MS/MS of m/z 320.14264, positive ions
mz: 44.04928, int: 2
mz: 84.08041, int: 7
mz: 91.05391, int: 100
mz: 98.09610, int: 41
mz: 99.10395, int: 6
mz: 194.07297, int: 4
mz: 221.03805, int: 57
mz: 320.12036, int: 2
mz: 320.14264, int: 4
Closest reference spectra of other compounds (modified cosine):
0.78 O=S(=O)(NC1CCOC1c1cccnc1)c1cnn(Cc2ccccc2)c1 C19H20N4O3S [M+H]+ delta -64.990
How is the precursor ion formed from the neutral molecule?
[M+H]+
Best-fit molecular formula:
C16H21N3O2S
Peak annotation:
221.03805 C10H9N2O2S+, 99.10395 C6H13N+, 98.09610 C6H12N+, 91.05391 C7H7+, 84.08041 C5H10N+
Any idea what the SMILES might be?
CC1CCCN(S(=O)(=O)c2cnn(Cc3ccccc3)c2)C1
MS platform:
Orbitrap ID-X
CE:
NCE 30
